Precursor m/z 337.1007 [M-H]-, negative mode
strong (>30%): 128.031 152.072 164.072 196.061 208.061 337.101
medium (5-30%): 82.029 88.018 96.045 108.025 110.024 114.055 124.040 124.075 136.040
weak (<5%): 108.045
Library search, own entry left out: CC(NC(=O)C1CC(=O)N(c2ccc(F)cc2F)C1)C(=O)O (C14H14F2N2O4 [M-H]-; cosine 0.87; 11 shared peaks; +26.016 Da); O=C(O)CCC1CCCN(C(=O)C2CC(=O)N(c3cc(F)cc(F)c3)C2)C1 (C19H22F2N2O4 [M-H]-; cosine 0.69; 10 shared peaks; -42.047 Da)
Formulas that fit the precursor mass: C16H16F2N2O4 (+0.5 ppm), C18H20ClFO3 (-1.5 ppm), C20H19O3P (+2.4 ppm), C17H15ClN6 (+9.8 ppm); 81 CHNOPSFCl formulas within 10 ppm
Assigned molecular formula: C16H16F2N2O4
Contained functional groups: carboxylic acid; amide; lactam; benzene ring; aryl fluoride
Putative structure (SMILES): C1CCC1(NC(=O)C1CC(=O)N(c2cc(F)cc(F)c2)C1)C(=O)O
Instrument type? Bruker timsTOF Pro 2
Energy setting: stepped 20/40/60 eV
CCS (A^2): 185.4
